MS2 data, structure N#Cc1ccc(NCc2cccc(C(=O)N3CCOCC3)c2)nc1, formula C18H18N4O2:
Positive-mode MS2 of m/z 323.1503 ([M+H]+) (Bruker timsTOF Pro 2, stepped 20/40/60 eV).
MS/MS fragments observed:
91.0545 = 49 "C7H7+"
103.0295 = 13 "C6H3N2+"
119.0496 = 59 "C8H7O+"
132.0561 = 14 "C7H6N3+"
154.0654 = 13 "C11H8N+"
181.0764 = 18 "C12H9N2+"
236.0824 = 100 "C14H10N3O+"
323.1505 = 43 "C18H19N4O2+"
